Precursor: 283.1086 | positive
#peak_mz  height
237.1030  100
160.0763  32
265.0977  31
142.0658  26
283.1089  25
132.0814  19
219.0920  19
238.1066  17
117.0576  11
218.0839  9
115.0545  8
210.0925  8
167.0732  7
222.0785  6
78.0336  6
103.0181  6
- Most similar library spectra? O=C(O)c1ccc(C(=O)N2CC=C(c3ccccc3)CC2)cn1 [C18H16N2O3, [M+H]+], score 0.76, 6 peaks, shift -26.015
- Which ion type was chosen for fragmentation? [M+H]+
- Possible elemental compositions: C16H14N2O3 (+3.1 ppm), C15H19ClO3 (-3.4 ppm), C8H15F5N2O3 (+3.7 ppm), C14H16F2N2S (+3.9 ppm), C7H19N6O2PS (-5.2 ppm); 32 CHNOPSFCl formulas within 10 ppm
- Molecular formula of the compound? C16H14N2O3
- What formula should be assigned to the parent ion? C16H15N2O3+
- Identify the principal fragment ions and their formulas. 265.0977 C16H13N2O2+, 237.1030 C15H13N2O+, 160.0763 C10H10NO+
- Please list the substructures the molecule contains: carboxylic acid; amide; benzene ring; pyridine
- Propose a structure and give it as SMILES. Cc1cccc2c1N(C(=O)c1ccc(C(=O)O)nc1)CC2
- MS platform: Bruker timsTOF Pro 2
- CE: 20/40/60 eV combined
- CCS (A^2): 166.1
